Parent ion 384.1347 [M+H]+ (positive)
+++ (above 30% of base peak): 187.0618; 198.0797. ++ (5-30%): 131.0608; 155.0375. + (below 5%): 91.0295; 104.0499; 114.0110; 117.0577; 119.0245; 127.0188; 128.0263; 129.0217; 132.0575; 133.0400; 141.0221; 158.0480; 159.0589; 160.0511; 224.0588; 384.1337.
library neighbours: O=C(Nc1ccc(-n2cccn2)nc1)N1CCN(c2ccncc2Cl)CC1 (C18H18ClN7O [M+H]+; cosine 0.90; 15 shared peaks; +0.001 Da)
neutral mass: 383.1261
candidate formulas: C14H19FN7O3P (+0.8 ppm), C18H18ClN7O (+3.4 ppm), C15H28Cl2N3O2P (-5.7 ppm), C23H17F4N (-6.0 ppm), C14H25NO9S (+6.3 ppm); 121 CHNOPSFCl formulas within 10 ppm
formula: C18H18ClN7O
name: 4-(3-chloropyridin-4-yl)-N-[2-(1H-pyrazol-1-yl)pyridin-3-yl]piperazine-1-carboxamide
smiles: n1(-c2ncccc2NC(=O)N2CCN(c3ccncc3Cl)CC2)cccn1
instrument: Bruker timsTOF Pro 2
collision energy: 20/40/60 eV combined
ccs: 181.3
